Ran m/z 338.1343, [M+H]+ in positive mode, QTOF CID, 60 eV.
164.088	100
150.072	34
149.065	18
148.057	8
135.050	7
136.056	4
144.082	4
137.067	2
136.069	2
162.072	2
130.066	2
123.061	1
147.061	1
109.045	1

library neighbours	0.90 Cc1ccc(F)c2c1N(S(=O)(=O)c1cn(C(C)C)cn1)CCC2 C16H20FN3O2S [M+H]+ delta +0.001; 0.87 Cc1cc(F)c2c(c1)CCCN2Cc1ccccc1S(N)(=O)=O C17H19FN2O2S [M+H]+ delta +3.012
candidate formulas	C15H25ClFNO2S (-2.5 ppm), C16H20FN3O2S (+3.0 ppm), C15H22ClF2NO3 (+4.1 ppm), C9H23ClF2N5O2P (+7.2 ppm), C15H19F4NO3 (-9.1 ppm); 58 CHNOPSFCl formulas within 10 ppm
formula	C16H20FN3O2S
precursor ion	C16H21FN3O2S+
name	1-[(1-ethyl-2-methyl-1H-imidazol-4-yl)sulfonyl]-7-fluoro-8-methyl-1,2,3,4-tetrahydroquinoline
smiles	c12c(ccc(F)c1C)CCCN2S(=O)(=O)c1cn(CC)c(C)n1
